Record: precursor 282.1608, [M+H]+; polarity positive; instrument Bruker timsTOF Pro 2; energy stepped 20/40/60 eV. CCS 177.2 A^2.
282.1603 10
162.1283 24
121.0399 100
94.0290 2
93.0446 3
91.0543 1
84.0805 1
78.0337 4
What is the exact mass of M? 281.1528. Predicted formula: C17H19N3O. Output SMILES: O=C(Nc1cccnc1)N1CCC(c2ccccc2)CC1. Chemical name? 4-phenyl-N-(pyridin-3-yl)piperidine-1-carboxamide.
